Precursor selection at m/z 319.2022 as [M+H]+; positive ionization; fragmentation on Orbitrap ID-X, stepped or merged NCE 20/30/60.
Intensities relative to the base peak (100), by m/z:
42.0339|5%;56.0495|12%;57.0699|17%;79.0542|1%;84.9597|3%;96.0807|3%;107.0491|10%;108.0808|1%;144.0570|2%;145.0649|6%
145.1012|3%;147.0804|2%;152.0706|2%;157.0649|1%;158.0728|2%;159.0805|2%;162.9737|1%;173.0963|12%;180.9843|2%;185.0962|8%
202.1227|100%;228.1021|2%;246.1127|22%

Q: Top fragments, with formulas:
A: 246.1127 C14H16NO3+, 202.1227 C13H16NO+, 185.0962 C13H13O+, 173.0963 C12H13O+, 145.0649 C10H9O+, 107.0491 C7H7O+, 57.0699 C4H9+, 56.0495 C3H6N+
Q: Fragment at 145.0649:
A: C10H9O+
Q: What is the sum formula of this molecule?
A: C18H26N2O3
Q: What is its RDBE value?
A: 7
Q: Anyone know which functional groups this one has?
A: primary amine; carbamate; benzene ring; piperidine
Q: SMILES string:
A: CC(C)(C)OC(=O)N1CCC2(CC1)CC(N)c1ccccc1O2
